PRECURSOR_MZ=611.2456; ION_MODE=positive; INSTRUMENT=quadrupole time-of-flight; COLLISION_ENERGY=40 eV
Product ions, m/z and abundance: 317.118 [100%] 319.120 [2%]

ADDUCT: [2M+Na]+
FORMULA: C14H16F2N4O
FRAGMENTS: 317.118 C14H16F2N4NaO+
